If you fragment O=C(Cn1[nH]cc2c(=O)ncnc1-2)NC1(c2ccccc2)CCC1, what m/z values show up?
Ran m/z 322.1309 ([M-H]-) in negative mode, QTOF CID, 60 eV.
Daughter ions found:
147.0310 999 "C6H3N4O-"; 120.0198 262 "C5H2N3O-"; 119.0122 183; 174.0180 177 "C7H2N4O2-"; 134.0236 66; 146.0235 59; 92.0015 59; 135.0304 55 "C5H3N4O-"
Collision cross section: 262.6
